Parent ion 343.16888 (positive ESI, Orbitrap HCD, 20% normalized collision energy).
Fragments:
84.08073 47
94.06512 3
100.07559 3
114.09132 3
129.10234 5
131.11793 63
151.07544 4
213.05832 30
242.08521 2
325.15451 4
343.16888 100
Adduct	[M+H]+
Formula	C16H26N2O4S
Rdbe	5
Smiles	COc1cc(C(C)NCC2(O)CCN(C)C2)ccc1S(C)(=O)=O
